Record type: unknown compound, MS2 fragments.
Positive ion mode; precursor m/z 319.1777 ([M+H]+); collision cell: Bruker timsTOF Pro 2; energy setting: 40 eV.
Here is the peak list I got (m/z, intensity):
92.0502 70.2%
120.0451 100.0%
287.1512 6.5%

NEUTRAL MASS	318.1692
PRECURSOR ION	C16H23N4O3+
FRAGMENTS	287.1512 C15H19N4O2+, 120.0451 C7H6NO+, 92.0502 C6H6N+
FORMULA	C16H22N4O3
GROUPS	amide, methoxy, urea, pyridine, piperidine
SMILES	COCCN1C(=O)NC2CN(C(=O)c3cccnc3C)CCC21
